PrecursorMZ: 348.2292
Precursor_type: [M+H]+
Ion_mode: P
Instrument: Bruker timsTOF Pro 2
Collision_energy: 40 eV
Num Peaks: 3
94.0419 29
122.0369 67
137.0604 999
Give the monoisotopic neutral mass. 347.2209
Formula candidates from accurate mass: C18H34ClNO3 (-2.3 ppm), C19H29N3O3 (+3.0 ppm), C16H30F5NO (-8.2 ppm), C16H31ClFN5 (-9.4 ppm); 19 CHNOPSFCl formulas within 10 ppm
Give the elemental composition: C19H29N3O3
Interpreted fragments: 137.0604 C8H9O2+
Structure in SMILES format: COc1ccc(CN2CCN(C(=O)NC3CCCCC3)CC2)cc1O
Compound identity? N-cyclohexyl-4-[(3-hydroxy-4-methoxyphenyl)methyl]piperazine-1-carboxamide
